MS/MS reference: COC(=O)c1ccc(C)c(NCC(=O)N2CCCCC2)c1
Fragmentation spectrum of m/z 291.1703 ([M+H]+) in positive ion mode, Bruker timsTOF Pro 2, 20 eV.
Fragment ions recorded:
large: 178.0871 [C10H12NO2+] 259.1450 [C15H19N2O2+]. medium: 86.0965 [C5H12N+] 291.1709 [C16H23N2O3+]. small: 84.0807 [C5H10N+].
CCS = 170.3
